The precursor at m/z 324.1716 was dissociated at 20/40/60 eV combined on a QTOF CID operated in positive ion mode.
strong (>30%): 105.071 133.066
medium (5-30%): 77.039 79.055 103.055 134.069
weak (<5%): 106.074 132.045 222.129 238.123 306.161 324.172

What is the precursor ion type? [M+H]+. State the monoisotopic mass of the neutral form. 323.1634. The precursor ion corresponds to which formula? C19H22N3O2+. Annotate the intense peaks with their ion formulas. 238.123 C16H16NO+; 133.066 C9H9O+; 105.071 C8H9+; 103.055 C8H7+; 79.055 C6H7+; 77.039 C6H5+. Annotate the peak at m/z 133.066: C9H9O+. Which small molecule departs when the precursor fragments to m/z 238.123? C3H6N2O. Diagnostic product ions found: 77.039 = phenyl. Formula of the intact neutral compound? C19H21N3O2. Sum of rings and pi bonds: 11. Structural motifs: amide, urea, benzene ring. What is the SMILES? c1(CN2CCNC2=O)ccccc1NC(=O)c1cccc(C)c1C.
